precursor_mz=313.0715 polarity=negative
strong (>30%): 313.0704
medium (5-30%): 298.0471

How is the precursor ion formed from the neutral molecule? [M-H]-. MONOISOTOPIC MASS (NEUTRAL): 314.0790. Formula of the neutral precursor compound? C17H14O6. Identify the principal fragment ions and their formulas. 298.0471 C16H10O6-. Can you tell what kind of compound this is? Flavonoids / O-methylated flavonoids. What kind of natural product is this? Shikimates and Phenylpropanoids > Flavonoids > Flavones. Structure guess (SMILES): COc1ccc(-c2cc(=O)c3c(O)cc(O)cc3o2)cc1OC. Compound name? 4'-METHYLCHRYSOERIOL. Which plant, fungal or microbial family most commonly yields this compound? Asteraceae. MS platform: Orbitrap ID-X. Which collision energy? NCE 20%.
